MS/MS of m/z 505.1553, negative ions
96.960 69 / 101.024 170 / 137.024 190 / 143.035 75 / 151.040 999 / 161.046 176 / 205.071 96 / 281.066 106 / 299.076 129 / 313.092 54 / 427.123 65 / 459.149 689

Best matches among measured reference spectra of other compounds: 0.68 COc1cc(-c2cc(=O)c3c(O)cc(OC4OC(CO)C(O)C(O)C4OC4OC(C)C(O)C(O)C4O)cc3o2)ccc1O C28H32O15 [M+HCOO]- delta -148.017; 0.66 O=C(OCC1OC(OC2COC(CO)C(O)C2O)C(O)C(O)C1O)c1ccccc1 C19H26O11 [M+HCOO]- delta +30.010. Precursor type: [M+HCOO]-. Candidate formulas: C25H30ClO4P (+0.2 ppm), C15H22F2N10O3S (+1.3 ppm), C20H28O12 (-2.1 ppm); 141 CHNOPSFCl formulas within 5 ppm. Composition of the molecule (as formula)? C20H28O12. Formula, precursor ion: C21H29O14-. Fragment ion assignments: 459.149 C20H27O12-; 151.040 C8H7O3-; 137.024 C7H5O3-. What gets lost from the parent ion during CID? CH2O2 (formic acid from the adduct) to 459.149. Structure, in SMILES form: OC1C(O)C(CO)OC(Oc2ccccc2C(=O)OC)C1OC1OC(C)C(O)C(O)C1O. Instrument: Orbitrap ID-X. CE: NCE 20%.
